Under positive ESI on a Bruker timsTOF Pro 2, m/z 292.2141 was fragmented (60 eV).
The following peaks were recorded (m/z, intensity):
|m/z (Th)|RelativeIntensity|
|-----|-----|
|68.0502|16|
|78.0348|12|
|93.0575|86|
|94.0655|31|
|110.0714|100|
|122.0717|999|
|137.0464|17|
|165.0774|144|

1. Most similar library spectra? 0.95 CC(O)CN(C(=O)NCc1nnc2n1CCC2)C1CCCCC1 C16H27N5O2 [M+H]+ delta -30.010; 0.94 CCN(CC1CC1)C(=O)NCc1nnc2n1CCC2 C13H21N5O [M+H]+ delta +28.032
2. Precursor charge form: [M+H]+
3. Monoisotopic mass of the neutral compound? 291.2059
4. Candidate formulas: C15H25N5O (+3.1 ppm), C14H30ClN3O (-3.1 ppm), C14H29NO5 (+7.7 ppm), C12H29N5OS (-8.4 ppm); 7 CHNOPSFCl formulas within 10 ppm
5. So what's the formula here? C15H25N5O
6. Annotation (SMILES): CC1CC1CN(C(=O)NCc1nnc2n1CCC2)C(C)C
7. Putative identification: 3-[(2-methylcyclopropyl)methyl]-3-(propan-2-yl)-1-({5H,6H,7H-pyrrolo[2,1-c][1,2,4]triazol-3-yl}methyl)urea
